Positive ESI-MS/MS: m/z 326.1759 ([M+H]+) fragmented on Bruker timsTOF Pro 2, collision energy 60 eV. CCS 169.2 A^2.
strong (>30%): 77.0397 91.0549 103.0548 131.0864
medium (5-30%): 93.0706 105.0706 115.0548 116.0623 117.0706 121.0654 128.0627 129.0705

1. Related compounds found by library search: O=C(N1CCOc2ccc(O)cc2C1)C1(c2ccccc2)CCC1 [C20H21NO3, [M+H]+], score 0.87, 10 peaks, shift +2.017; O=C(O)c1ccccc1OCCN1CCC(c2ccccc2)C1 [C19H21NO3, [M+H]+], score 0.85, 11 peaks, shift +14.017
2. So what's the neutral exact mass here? 325.1678
3. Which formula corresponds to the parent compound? C20H23NO3
4. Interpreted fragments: 131.0864 C10H11+, 105.0706 C8H9+, 103.0548 C8H7+, 91.0549 C7H7+, 77.0397 C6H5+
5. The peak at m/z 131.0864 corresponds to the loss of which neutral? C10H13NO3
6. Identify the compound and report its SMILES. O=C(N1CCCc2occc2C1)C1(c2ccccc2)CCOCC1
